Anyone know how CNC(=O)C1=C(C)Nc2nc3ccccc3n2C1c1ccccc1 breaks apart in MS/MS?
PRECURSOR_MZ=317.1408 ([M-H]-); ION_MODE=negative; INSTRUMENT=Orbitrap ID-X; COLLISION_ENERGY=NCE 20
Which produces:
182.0715=62 = C11H8N3-; 239.0930=68 = C13H11N4O-; 253.1087=55; 260.1183=999 = C17H14N3-; 317.1400=401 = C19H17N4O-
